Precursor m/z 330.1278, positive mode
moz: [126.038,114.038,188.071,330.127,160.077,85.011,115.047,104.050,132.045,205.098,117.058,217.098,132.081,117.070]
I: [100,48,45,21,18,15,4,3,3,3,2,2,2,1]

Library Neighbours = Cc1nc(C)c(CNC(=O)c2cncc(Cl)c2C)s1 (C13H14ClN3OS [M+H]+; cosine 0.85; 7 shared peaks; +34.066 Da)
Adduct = [M+H]+
Candidate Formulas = C17H19N3O2S (+2.2 ppm), C11H21F2N3O4S (-4.7 ppm), C8H18F2N7O3P (+8.6 ppm); 54 CHNOPSFCl formulas within 10 ppm
Formula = C17H19N3O2S
Precursor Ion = C17H20N3O2S+
Fragments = 188.071 C11H10NO2+, 160.077 C10H10NO+, 126.038 C6H8NS+, 114.038 C5H8NS+
Smiles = Cc1nc(C)c(CNC(=O)c2cccc(N3CCCC3=O)c2)s1
Instrument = Bruker timsTOF Pro 2
Collision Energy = stepped 20/40/60 eV
Ccs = 182.5
